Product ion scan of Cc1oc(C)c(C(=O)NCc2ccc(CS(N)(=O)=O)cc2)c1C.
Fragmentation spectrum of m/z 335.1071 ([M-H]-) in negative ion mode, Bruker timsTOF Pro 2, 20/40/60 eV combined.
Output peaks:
[
	335.1080 , 100 [C16H19N2O4S-]
	78.9735 , 67 [HNO2S-]
	254.1190 , 19 [C16H16NO2-]
	79.9809 , 12 [H2NO2S-]
	118.0661 , 11 [C8H8N-]
	182.0278 , 10 [C8H8NO2S-]
	63.9627 , 5 [O2S-]
]
